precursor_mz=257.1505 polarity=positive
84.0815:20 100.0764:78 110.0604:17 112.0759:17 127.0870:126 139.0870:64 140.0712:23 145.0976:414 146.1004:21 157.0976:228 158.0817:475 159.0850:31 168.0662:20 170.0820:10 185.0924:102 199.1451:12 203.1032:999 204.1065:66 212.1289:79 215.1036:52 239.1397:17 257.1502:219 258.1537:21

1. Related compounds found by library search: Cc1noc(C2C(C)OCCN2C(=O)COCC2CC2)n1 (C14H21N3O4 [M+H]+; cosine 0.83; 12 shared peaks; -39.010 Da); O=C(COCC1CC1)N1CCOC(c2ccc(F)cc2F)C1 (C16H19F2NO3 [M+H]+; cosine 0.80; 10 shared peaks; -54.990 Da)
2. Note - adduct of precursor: [M+H]+
3. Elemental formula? C12H20N2O4
4. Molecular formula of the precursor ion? C12H21N2O4+
5. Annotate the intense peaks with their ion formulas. 212.1289 C11H18NO3+, 203.1032 C8H15N2O4+, 185.0924 C8H13N2O3+, 158.0817 C7H12NO3+, 157.0976 C7H13N2O2+, 145.0976 C6H13N2O2+, 127.0870 C6H11N2O+, 100.0764 C5H10NO+
6. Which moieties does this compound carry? amide; alcohol; piperidine
7. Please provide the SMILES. NC(=O)C1(O)CCCN(C(=O)COCC2CC2)C1
8. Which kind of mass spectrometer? Bruker timsTOF Pro 2
9. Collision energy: 20 eV
